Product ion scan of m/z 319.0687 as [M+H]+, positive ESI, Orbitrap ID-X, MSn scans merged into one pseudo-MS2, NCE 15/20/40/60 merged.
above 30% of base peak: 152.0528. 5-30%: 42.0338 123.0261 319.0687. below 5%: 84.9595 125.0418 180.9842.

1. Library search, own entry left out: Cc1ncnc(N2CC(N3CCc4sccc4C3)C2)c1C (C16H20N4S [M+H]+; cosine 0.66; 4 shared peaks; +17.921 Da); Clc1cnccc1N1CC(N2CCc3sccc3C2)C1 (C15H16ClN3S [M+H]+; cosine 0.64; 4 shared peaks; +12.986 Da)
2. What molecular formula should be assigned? C14H14N4OS2
3. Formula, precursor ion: C14H15N4OS2+
4. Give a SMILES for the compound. Cc1cc(=O)n2nc(CN3CCc4sccc4C3)sc2n1
